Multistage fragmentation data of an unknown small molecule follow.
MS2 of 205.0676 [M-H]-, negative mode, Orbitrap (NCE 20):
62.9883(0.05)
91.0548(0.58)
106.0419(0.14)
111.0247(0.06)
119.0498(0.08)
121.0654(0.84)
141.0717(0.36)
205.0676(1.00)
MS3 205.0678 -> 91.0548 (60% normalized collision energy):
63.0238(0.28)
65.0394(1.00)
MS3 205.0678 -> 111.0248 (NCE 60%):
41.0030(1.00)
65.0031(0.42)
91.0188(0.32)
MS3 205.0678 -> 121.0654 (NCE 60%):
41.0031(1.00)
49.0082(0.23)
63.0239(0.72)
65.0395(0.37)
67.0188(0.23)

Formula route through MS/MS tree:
C9H11F2O3- -(C2H4F2O3)-> C7H7-
C9H11F2O3- -(C3H7FO2)-> C6H4FO-
C9H11F2O3- -(CH2F2O2)-> C8H9O-
{"formula": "C9H12F2O3", "smiles": "O=C(O)C1(C2CCOCC2)CC1(F)F"}
